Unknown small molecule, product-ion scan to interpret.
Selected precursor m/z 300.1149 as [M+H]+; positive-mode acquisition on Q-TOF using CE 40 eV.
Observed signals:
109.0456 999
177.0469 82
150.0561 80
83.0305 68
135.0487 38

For [M+H]+ the neutral molecule weighs 300.1149 - 1.0073 = 299.1076.
Mass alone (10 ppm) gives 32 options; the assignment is C16H14FN3O2, error +2.1 ppm, RDBE 11.
Can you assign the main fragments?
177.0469 C9H6FN2O+, loss of C7H9NO
109.0456 C7H6F+, loss of C9H9N3O2; fluorobenzyl
Substructures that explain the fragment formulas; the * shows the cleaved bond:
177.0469 *c1nc(Cc2ccccc2F)no1
109.0456 *Cc1ccccc1F
Best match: n1oc2c(c1-c1nc(Cc3ccccc3F)no1)CCCC2 [C16H14FN3O2]
